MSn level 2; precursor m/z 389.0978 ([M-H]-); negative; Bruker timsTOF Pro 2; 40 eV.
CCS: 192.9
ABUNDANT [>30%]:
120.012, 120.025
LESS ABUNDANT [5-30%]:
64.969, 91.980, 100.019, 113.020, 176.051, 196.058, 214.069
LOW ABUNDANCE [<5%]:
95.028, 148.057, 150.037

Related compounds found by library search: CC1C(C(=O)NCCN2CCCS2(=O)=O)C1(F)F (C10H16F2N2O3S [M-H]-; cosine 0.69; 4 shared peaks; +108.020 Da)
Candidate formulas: C22H16ClFN4 (+0.8 ppm), C19H17ClF2N4O (-2.1 ppm), C16H20F2N2O5S (-2.6 ppm), C16H17F3N2O6 (+3.1 ppm); 170 CHNOPSFCl formulas within 10 ppm
Empirical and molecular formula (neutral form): C16H20F2N2O5S
Determine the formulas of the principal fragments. 176.051 C10H7FNO-; 120.025 C7H3FN-; 120.012 C3H6NO2S-
Candidate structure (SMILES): O=C(O)CCN(Cc1cccc(F)c1F)C(=O)CCN1CCCS1(=O)=O
